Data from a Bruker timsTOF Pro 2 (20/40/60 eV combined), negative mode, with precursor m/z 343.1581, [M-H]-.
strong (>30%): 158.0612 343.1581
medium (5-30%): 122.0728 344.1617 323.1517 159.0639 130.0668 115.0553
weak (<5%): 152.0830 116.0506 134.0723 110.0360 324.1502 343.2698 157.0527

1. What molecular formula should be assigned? C18H21FN4O2
2. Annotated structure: Cc1nnc(C2OCCC2CNC(=O)C2(c3ccccc3F)CC2)[nH]1
